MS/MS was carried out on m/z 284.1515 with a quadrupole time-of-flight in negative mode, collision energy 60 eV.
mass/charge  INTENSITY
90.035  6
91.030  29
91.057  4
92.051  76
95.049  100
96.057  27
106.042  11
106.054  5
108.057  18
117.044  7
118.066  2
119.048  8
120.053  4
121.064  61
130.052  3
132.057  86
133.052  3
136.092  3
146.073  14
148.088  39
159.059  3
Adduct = [M-H]-
Formula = C15H19N5O
Rdbe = 9
Groups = amide; pyridine; piperidine
Smiles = Cc1ccc(C(=O)N2CCCCC2c2n[nH]c(C)n2)cn1
